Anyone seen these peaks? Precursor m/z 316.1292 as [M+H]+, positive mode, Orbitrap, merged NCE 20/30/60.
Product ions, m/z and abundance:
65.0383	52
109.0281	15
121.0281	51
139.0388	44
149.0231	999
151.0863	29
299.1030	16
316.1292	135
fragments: 149.0231 C8H5O3+; 121.0281 C7H5O2+; 65.0383 C5H5+
formula: C16H17N3O4
groups: amide; aniline nitrogen; benzene ring; piperidine
smiles: c1cc2c(cc1C(=O)N1CCC(c3cc(N)on3)CC1)OCO2
name: 3-[1-(2H-1,3-BENZODIOXOLE-5-CARBONYL)PIPERIDIN-4-YL]-1,2-OXAZOL-5-AMINE
